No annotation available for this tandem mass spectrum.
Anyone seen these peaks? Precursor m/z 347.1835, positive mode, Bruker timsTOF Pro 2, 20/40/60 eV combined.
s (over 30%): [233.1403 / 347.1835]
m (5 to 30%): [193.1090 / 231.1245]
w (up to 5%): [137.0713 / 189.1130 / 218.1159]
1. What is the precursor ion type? [M+H]+
2. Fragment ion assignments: 233.1403 C12H17N4O+, 231.1245 C12H15N4O+, 193.1090 C9H13N4O+, 189.1130 C10H13N4+, 137.0713 C7H9N2O+
3. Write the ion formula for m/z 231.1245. C12H15N4O+
4. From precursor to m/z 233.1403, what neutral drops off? C4H6N2O2
5. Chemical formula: C16H22N6O3
6. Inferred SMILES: Cn1cc(OC2CN(c3cc(N4CCOCC4)ncn3)CC2O)cn1
7. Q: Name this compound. (3R,4R)-4-[(1-methyl-1H-pyrazol-4-yl)oxy]-1-[6-(morpholin-4-yl)pyrimidin-4-yl]pyrrolidin-3-ol
